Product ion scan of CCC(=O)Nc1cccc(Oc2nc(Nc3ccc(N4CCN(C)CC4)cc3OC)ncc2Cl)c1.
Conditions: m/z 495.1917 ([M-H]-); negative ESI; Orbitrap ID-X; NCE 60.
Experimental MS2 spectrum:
- (108.0452 100) C6H6NO-
- (122.0609 9) C7H8NO-
- (133.0405 9) C7H5N2O-
- (134.0246 16) C7H4NO2-
- (164.0717 67) C9H10NO2-
- (189.0669 6)
- (316.0972 15) C15H15ClN5O-
- (333.1001 7) C18H13N4O3-
